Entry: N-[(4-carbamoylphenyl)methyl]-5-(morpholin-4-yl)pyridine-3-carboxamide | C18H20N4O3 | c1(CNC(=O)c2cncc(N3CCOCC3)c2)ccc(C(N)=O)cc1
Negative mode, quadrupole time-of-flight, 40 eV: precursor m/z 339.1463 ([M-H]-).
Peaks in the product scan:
peak_mz Height
163.087 1.000
175.052 0.236
120.045 0.158
339.145 0.033
94.030 0.031
147.056 0.022
